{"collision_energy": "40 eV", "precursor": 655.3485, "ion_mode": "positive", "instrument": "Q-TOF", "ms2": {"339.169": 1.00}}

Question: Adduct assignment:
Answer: [2M+Na]+
Question: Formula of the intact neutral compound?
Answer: C18H24N2O3
Question: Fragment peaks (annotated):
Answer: 339.169 C18H24N2NaO3+
Question: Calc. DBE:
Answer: 8
